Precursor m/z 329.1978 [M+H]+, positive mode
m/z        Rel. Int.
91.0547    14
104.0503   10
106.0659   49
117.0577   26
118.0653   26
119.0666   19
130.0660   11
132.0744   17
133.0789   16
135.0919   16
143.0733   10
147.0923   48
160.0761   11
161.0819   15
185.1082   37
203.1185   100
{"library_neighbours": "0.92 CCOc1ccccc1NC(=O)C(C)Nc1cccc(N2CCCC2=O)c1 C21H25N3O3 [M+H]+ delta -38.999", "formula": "C18H24N4O2", "fragments": "203.1185 C12H15N2O+; 147.0923 C9H11N2+; 106.0659 C7H8N+", "groups": "lactam; aniline nitrogen; benzene ring", "smiles": "CC(Nc1cccc(N2CCCC2=O)c1)c1nc(C(C)(C)C)no1", "instrument": "Bruker timsTOF Pro 2", "collision_energy": "60 eV", "ccs": "173.3"}
